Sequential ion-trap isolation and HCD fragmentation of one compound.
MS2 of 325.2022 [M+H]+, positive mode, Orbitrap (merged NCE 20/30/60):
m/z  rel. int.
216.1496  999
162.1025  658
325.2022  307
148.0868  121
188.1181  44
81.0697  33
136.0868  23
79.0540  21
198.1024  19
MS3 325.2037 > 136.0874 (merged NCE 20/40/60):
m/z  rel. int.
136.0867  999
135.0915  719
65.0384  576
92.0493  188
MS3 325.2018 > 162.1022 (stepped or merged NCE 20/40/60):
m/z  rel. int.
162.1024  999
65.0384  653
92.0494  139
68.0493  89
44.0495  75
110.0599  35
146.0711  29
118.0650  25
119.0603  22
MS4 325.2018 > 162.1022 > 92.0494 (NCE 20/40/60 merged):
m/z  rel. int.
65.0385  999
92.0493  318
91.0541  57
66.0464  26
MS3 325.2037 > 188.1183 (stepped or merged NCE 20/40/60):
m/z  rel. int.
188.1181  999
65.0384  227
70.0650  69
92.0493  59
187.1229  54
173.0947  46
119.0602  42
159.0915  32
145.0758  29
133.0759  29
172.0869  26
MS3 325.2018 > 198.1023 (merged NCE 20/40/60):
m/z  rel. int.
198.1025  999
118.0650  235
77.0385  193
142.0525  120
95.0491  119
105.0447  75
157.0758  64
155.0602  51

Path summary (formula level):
C19H25N4O+ -(C12H15NO)-> C7H10N3+
C19H25N4O+ -(C10H13NO)-> C9H12N3+ -(C3H6N2)-> C6H6N+
C19H25N4O+ -(C8H11NO)-> C11H14N3+
C19H25N4O+ -(C7H13NO)-> C12H12N3+
FORMULA: C19H24N4O
SMILES: Cc1cccc(OCC2CCCN(c3cc(C4CC4)ncn3)C2)n1
